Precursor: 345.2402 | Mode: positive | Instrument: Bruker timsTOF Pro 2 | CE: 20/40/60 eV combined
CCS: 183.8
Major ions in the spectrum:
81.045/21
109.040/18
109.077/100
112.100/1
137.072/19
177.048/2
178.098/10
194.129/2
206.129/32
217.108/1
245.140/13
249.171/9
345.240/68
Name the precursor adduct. [M+H]+
What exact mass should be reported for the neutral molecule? 344.2325
Fragment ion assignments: 249.171 C13H21N4O+; 206.129 C11H16N3O+; 178.098 C9H12N3O+; 137.072 C7H9N2O+; 109.077 C6H9N2+; 109.040 C5H5N2O+; 81.045 C4H5N2+
So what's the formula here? C18H28N6O
What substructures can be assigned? amide; tertiary amine; imidazole; pyrazole
What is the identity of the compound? 1-[(1-ethyl-1H-imidazol-2-yl)methyl]-4-(1-ethyl-3-methyl-1H-pyrazole-5-carbonyl)-1,4-diazepane
Which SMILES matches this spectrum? CCn1ccnc1CN1CCCN(C(=O)c2cc(C)nn2CC)CC1
